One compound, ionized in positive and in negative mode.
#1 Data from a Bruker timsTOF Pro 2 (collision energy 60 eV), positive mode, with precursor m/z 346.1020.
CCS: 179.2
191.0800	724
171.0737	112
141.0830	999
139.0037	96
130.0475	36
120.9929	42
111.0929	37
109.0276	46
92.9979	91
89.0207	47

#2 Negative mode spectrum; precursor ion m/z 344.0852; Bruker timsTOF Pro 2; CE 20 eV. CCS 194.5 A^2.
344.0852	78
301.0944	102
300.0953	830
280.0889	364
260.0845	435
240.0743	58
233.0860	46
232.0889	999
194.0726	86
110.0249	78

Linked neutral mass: 345.0947 from 346.1020 as [M+H]+, 345.0925 from 344.0852 as [M-H]-
1. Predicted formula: C14H14F3N3O4
2. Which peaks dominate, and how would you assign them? from the [M-H]- precursor, 300.0953 C13H13F3N3O2-; 280.0889 C13H12F2N3O2-; 260.0845 C13H11FN3O2-; 194.0726 C12H8N3-; 110.0249 C5H4NO2-
3. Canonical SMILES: n1c(C)c(C(NC(=O)c2cc(C(=O)O)co2)C(F)(F)F)c(C)n1C
